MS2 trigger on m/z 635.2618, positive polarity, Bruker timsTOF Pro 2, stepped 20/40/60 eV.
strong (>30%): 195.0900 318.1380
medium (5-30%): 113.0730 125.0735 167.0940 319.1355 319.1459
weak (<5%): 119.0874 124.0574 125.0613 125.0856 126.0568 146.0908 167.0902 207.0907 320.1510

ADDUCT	[2M+H]+
FORMULA	C15H16FN5O2
NAME	N-(1,5-dimethyl-1H-1,2,3-triazol-4-yl)-1-(2-fluorophenyl)-5-oxopyrrolidine-3-carboxamide
SMILES	Cc1c(NC(=O)C2CC(=O)N(c3ccccc3F)C2)nnn1C
